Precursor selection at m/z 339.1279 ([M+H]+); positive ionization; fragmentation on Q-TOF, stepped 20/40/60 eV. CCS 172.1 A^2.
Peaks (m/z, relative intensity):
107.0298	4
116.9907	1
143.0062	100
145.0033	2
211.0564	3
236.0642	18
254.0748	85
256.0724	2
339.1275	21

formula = C17H20ClFN2O2
smiles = C1CC1NC(=O)C1CC2OCCC2N1Cc1cccc(F)c1Cl
